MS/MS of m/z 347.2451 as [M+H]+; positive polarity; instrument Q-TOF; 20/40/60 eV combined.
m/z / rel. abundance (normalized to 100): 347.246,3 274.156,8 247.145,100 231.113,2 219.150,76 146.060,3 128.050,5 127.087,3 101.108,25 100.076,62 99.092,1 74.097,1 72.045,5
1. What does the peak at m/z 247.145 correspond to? C14H19N2O2+
2. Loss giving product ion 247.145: C5H12N2
3. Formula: C19H30N4O2
4. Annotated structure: C1CN(C(=O)C(Cc2ccccc2)NC(=O)N(C)C(C)C)CCN1C
